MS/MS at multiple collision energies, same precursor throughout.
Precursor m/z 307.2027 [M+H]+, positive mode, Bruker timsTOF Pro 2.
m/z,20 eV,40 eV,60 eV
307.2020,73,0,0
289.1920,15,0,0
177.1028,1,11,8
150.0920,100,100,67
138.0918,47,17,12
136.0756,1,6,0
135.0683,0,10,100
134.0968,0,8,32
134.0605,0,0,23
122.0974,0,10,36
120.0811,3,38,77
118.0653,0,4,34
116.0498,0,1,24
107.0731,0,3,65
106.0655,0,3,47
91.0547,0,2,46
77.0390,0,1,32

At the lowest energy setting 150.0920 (C9H12NO+) is the base peak; at the highest, 135.0683 (C8H9NO+) is.
Fragments: 289.1920 C17H25N2O2+; 177.1028 C10H13N2O+; 150.0920 C9H12NO+; 138.0918 C8H12NO+; 135.0683 C8H9NO+; 134.0968 C9H12N+; 134.0605 C8H8NO+; 122.0974 C8H12N+
Formula: C17H26N2O3
Smiles: COc1nc(C)cc(C)c1CNC(=O)CC1(O)CCCCC1
Name: 2-(1-hydroxycyclohexyl)-N-[(2-methoxy-4,6-dimethylpyridin-3-yl)methyl]acetamide
